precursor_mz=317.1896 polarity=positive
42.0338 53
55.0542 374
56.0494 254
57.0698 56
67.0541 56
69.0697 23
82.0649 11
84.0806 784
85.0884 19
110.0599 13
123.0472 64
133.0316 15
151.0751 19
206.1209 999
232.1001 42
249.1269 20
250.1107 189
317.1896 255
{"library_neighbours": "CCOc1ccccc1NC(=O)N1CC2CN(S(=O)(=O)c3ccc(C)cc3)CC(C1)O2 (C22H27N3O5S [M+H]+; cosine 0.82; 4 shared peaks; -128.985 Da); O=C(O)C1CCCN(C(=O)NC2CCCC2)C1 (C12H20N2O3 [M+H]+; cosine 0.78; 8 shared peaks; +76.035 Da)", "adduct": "[M+H]+", "formula": "C15H28N2O3S", "rdbe": "3", "smiles": "CC(C)CS(=O)(=O)C1CCN(C(=O)NC2CCCC2)CC1", "instrument": "Orbitrap ID-X, MSn scans merged into one pseudo-MS2", "collision_energy": "stepped or merged NCE 20/30/40/60"}
